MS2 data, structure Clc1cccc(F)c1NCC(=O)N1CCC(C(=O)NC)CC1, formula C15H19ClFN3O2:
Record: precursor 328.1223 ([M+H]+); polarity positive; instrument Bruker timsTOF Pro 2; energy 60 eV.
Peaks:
74.015:6 75.023:17 84.081:24 94.065:8 95.029:32 102.034:25 111.000:44 112.076:26 122.041:6 158.017:100
Ion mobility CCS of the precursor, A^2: 170.8
